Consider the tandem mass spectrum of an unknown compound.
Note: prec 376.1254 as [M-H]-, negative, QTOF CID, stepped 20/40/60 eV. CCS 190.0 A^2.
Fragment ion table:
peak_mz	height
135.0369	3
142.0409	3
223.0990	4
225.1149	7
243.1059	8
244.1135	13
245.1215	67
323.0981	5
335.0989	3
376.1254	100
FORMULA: C17H20FN5O2S
SMILES: N#CCCCS(=O)(=O)Nc1ccc(F)c(-c2nnc3n2CCCCC3)c1
